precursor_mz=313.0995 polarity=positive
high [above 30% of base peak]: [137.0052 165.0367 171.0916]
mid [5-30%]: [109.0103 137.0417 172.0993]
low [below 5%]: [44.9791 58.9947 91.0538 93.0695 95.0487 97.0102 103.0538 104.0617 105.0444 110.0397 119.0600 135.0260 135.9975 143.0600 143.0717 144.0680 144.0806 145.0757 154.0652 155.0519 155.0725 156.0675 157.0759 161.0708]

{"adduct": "[M+H]+", "candidate_formulas": "C9H15ClF2N6O2 (+2.9 ppm), C17H16N2O2S (-3.3 ppm), C15H15F3N2S (+4.5 ppm); 30 CHNOPSFCl formulas within 5 ppm", "formula": "C17H16N2O2S", "fragments": "165.0367 C9H9OS+; 137.0052 C7H5OS+; 109.0103 C6H5S+", "smiles": "CCSc1ccc(C(=O)N2CC(=O)Nc3ccccc32)cc1", "instrument": "Orbitrap ID-X", "collision_energy": "60% (normalized)"}
